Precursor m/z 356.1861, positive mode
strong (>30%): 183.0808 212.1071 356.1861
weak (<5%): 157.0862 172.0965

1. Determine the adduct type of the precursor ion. [M+H]+
2. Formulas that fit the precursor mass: C21H25NO4 (+1.3 ppm), C11H23F2N7O4 (+2.4 ppm), C13H29N3O6S (+3.1 ppm), C9H22F5N7O2 (+9.3 ppm); 42 CHNOPSFCl formulas within 10 ppm
3. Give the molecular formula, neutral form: C21H25NO4
4. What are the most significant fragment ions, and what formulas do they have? 212.1071 C14H14NO+; 183.0808 C13H11O+
5. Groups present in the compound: carboxylic acid, secondary amine, benzene ring
6. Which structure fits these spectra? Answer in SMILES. O=C(O)C(CNCc1cccc(Oc2ccccc2)c1)C1CCOCC1
7. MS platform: Bruker timsTOF Pro 2
8. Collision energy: 20 eV
9. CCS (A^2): 189.2
